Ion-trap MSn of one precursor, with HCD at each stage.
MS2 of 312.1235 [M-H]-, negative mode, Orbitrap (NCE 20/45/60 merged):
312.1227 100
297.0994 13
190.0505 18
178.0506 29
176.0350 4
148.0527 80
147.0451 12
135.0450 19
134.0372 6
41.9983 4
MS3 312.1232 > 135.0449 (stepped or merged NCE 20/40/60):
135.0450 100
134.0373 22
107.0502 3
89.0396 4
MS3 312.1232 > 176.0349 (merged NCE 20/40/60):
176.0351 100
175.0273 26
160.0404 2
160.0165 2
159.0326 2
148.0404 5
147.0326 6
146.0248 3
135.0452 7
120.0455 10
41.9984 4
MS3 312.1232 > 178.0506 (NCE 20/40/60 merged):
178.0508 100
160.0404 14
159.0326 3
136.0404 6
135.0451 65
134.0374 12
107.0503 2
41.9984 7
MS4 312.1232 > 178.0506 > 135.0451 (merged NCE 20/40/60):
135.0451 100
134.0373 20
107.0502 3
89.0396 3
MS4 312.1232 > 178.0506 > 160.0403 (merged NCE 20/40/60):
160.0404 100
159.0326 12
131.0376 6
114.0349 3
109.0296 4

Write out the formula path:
C18H18NO4- -(C10H11NO2)-> C8H7O2-
C18H18NO4- -(C9H12O)-> C9H6NO3-
C18H18NO4- -(C9H10O)-> C9H8NO3- -(CHNO)-> C8H7O2-
C18H18NO4- -(C9H10O)-> C9H8NO3- -(H2O)-> C9H6NO2-
Identify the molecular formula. C18H19NO4
Structural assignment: COc1cc(C=CC(=O)NCCc2ccc(O)cc2)ccc1O
Name: N-trans-Feruloyltyramine
